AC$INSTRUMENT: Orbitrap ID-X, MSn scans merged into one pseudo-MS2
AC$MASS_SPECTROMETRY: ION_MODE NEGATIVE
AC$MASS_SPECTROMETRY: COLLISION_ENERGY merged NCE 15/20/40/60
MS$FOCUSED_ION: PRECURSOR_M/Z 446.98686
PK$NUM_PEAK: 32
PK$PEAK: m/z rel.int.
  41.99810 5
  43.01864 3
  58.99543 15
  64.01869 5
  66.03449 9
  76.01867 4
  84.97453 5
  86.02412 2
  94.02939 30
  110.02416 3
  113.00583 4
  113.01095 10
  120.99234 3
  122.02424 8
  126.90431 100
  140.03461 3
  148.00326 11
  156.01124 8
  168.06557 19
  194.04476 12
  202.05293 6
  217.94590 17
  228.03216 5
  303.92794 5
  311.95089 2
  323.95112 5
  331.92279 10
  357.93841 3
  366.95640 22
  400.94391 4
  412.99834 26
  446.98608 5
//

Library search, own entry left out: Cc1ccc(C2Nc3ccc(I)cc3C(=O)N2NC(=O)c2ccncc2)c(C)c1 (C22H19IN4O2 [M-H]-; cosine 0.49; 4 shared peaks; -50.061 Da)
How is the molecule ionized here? [M-H]-
Which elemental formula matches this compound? C15H17IN2O4S
Which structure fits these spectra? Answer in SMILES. CCOC(=O)C(N)CSC1CC(=O)N(c2ccc(I)cc2)C1=O
